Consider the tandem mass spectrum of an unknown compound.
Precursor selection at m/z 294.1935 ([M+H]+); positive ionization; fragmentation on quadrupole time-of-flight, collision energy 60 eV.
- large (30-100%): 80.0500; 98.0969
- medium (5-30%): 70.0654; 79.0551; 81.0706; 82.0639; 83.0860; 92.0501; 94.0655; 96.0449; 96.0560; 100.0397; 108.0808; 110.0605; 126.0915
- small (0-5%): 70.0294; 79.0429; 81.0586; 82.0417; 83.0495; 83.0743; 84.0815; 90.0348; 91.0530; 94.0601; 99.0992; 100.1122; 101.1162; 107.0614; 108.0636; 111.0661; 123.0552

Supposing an [M+H]+ ion, M works out to 294.1935 - 1.0073 = 293.1862 Da.
Candidates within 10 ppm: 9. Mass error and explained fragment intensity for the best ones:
C11H24FN5O3 -0.3 ppm, 60%
C12H28N3O3P -2.1 ppm, 56%
C14H23N5O2 +3.6 ppm, 98%
C11H27N5O2S -7.9 ppm, 54%
C9H21F2N9 -8.8 ppm, 74%
Discriminating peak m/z 100.0397: C14H23N5O2 explains as C4H6NO2+; C9H21F2N9 has no candidate.
Formula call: C14H23N5O2 | +3.6 ppm | RDBE 6
My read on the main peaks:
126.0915 C7H12NO+, loss of C7H12N4O
100.0397 C4H6NO2+, loss of C10H18N4
98.0969 C6H12N+, loss of C8H12N4O2
96.0560 C4H6N3+, loss of C10H18N2O2
96.0449 C5H6NO+, loss of C9H18N4O
92.0501 C6H6N+, loss of C8H18N4O2
83.0860 C6H11+, loss of C8H13N5O2
81.0706 C6H9+, loss of C8H15N5O2
80.0500 C5H6N+, loss of C9H18N4O2
Spectrum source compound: COC1CN(C(=O)N2CCCCC2C)CC1c1c[nH]nn1, C14H23N5O2.
